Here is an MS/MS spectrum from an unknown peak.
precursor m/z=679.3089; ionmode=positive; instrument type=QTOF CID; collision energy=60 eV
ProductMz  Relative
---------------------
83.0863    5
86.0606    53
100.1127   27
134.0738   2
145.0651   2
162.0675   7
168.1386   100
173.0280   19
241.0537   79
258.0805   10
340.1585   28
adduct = [2M+H]+
formula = C17H25NO4S
smiles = CS(=O)(=O)c1ccc(OCCCC(=O)NC2CCCCC2)cc1
